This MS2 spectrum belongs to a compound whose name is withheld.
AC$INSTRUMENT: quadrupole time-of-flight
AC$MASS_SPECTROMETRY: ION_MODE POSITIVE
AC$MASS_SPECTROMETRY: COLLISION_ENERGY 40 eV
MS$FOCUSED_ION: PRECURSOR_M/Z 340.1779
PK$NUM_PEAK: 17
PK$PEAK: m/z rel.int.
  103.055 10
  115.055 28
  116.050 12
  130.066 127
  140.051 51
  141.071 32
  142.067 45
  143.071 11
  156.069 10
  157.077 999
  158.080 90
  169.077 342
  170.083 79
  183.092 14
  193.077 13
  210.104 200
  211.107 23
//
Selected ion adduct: [M+H]+. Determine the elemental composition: C18H21N5O2. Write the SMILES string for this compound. c1(CN2CCOC(C(N)=O)C2)cn(CCC#N)nc1-c1ccccc1. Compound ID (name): 4-{[1-(2-cyanoethyl)-3-phenyl-1H-pyrazol-4-yl]methyl}morpholine-2-carboxamide.
